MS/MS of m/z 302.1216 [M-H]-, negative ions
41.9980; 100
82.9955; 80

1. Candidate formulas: C17H21NO2S (-1.4 ppm), C8H23FN5O2PS (-1.8 ppm), C15H15F2N5 (-2.2 ppm), C12H21F4NOS (+2.9 ppm); 15 CHNOPSFCl formulas within 5 ppm
2. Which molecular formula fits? C17H21NO2S
3. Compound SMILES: CCC(C(=O)NCCC(O)c1cccs1)c1ccccc1
4. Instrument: Orbitrap ID-X
5. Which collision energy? NCE 60%
